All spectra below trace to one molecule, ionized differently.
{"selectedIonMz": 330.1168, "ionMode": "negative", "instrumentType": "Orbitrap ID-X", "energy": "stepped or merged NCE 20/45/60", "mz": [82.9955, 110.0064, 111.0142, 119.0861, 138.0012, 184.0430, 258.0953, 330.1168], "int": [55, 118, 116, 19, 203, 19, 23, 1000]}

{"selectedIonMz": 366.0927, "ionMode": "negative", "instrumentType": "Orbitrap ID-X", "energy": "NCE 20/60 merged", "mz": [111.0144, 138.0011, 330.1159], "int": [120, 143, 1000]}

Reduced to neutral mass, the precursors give 331.1241 from 330.1168 as [M-H]-; 331.1233 from 366.0927 as [M+Cl]-.
- Write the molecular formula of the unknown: C18H21NO3S
- Determine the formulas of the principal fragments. from the [M+Cl]- precursor, 330.1159 C18H20NO3S-; 138.0011 C6H4NOS-; 111.0144 C5H5NS-
- Which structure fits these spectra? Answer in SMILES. CCOC(=O)c1sc(NC(=O)Cc2ccc(C)c(C)c2)cc1C
